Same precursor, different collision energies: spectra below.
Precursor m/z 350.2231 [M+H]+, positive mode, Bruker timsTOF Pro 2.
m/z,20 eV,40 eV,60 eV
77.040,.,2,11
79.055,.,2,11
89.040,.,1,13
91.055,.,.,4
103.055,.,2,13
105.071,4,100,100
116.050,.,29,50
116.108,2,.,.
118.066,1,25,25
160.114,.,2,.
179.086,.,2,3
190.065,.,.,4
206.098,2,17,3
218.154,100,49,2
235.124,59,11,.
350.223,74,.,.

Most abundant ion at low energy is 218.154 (C14H20NO+); at high energy it is 105.071 (C8H9+).
Question: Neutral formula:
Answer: C22H27N3O
Question: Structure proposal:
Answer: CC1CN(Cc2ccccc2CNCc2cccc(C#N)c2)CC(C)O1
